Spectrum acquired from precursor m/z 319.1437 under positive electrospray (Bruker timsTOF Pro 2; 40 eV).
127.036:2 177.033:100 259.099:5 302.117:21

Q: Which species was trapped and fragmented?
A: [M+H]+
Q: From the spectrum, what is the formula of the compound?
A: C15H18F4N2O
Q: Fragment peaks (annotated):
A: 302.117 C15H16F4NO+, 259.099 C13H13F4N+
Q: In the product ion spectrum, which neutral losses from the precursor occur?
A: H3N (ammonia) to 302.117
Q: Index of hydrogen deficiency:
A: 6
Q: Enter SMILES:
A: NC(=O)CC1CCCN(Cc2cc(C(F)(F)F)ccc2F)C1
